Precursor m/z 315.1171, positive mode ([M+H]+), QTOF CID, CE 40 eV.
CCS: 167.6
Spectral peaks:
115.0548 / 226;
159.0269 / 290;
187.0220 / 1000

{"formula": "C17H18N2O2S", "smiles": "CN1CCCC(NC(=O)c2cscc2-c2ccccc2)C1=O"}
